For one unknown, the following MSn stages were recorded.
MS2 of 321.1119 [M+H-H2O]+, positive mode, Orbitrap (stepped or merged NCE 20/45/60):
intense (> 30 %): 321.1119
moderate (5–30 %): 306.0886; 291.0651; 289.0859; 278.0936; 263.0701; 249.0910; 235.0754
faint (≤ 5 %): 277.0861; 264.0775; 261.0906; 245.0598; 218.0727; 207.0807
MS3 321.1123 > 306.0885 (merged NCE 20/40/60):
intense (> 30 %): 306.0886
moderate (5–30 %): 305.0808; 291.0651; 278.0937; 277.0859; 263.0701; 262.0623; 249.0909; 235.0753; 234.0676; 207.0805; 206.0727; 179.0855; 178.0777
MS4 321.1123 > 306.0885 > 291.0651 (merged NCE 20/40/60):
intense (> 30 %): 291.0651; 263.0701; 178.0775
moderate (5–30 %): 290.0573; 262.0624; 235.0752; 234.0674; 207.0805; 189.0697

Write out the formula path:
C20H17O4+ -(CH3)-> C19H14O4+ -(CH3)-> C18H11O4+
1. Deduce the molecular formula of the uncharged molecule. C20H18O5
2. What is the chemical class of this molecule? Organoheterocyclic compounds > Benzofurans
3. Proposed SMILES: c1c(C(O)c2c(C)oc3ccc(OC)cc23)oc2ccc(OC)cc12
4. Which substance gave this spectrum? (5-methoxy-1-benzofuran-2-yl)(5-methoxy-2-methyl-1-benzofuran-3-yl)methanol
